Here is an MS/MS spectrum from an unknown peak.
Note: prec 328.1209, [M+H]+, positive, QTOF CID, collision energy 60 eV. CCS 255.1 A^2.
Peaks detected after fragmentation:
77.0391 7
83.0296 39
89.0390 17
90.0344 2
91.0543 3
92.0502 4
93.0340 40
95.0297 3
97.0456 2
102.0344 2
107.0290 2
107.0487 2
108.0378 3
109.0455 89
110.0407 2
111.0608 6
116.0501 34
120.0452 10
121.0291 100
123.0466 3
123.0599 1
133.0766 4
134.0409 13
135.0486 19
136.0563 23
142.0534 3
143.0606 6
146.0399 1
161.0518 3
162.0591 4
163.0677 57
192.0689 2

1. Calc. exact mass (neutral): 327.1132
2. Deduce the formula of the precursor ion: C16H15FN5O2+
3. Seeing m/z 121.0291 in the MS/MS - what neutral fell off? C9H10FN5
4. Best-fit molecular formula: C16H14FN5O2
5. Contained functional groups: amide, benzene ring, aryl fluoride
6. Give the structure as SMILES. c1(COc2ccccc2C(N)=O)nnnn1-c1cc(C)ccc1F
